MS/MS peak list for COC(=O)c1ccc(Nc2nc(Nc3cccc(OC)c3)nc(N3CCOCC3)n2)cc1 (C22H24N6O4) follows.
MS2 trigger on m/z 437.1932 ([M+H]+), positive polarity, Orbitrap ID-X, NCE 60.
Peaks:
above 30% of base peak: 308.1031
5-30%: 113.0704 149.0704 174.0657 177.0655 202.0607 325.1297 437.1937 [C22H25N6O4+]
